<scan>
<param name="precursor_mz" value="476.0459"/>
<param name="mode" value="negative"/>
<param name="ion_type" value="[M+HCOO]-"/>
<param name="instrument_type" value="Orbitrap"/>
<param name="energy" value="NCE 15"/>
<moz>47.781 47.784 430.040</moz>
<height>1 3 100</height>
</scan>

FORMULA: C17H19Cl2N3O4S
RDBE: 9
SMILES: O=c1c(Cl)c(Cl)cnn1-c1ccc(S(=O)(=O)NC2CCC(CO)CC2)cc1
